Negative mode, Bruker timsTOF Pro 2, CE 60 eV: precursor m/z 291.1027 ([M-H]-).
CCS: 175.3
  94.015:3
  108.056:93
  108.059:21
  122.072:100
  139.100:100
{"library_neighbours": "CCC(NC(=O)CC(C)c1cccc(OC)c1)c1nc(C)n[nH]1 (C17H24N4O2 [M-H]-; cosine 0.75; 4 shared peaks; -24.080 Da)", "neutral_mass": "292.1091", "formula": "C14H17ClN4O", "smiles": "CCC(NC(=O)Cc1cccc(Cl)c1)c1nc(C)n[nH]1"}
